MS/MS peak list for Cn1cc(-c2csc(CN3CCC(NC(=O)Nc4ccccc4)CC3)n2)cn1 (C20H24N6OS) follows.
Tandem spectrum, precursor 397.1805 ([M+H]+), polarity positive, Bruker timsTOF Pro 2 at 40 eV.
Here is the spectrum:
70.066	39
113.108	15
138.025	32
139.087	47
178.044	100
189.103	33
232.145	18
304.123	3
